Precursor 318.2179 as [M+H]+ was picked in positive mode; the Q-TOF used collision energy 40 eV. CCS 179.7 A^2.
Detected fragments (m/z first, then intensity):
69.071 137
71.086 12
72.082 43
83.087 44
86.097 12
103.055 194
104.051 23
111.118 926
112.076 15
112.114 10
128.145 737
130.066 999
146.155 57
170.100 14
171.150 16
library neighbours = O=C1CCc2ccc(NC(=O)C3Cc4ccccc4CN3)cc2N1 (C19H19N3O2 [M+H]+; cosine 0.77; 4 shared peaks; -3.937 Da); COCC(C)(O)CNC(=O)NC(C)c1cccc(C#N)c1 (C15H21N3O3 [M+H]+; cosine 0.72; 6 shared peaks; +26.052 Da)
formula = C18H27N3O2
smiles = CC(NC(=O)NCC(C)(C)C(O)C(C)C)c1cccc(C#N)c1
